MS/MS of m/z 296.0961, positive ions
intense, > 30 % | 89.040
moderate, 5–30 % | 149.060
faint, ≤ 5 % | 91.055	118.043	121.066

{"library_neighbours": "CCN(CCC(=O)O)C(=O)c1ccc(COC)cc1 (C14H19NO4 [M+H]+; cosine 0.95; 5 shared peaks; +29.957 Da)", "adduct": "[M+H]+", "formula": "C14H17NO4S", "precursor_ion": "C14H18NO4S+", "diagnostic_ions": "91.055 = benzyl/tropylium", "smiles": "COCc1ccc(C(=O)NC2(C(=O)O)CCSC2)cc1", "name": "3-[4-(methoxymethyl)benzamido]thiolane-3-carboxylic acid", "instrument": "Bruker timsTOF Pro 2", "collision_energy": "60 eV"}
